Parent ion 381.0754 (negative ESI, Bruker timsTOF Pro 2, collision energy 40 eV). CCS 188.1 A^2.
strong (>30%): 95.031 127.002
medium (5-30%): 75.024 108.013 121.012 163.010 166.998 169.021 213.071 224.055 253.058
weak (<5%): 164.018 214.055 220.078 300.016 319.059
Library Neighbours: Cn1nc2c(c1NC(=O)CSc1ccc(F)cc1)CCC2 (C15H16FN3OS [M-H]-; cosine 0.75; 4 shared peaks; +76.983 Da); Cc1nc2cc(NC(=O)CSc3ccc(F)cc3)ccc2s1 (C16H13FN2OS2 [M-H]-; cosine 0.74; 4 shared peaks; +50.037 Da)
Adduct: [M-H]-
Formula: C17H19FN2O3S2
Fragments: 213.071 C9H13N2O2S-, 127.002 C6H4FS-, 121.012 C7H5S-, 108.013 C2H6NO2S-, 95.031 C6H4F-
Groups: amide; sulfonamide; thioether; benzene ring; aryl fluoride
Smiles: Cc1ccc(NC(=O)CSc2ccccc2F)cc1S(=O)(=O)N(C)C
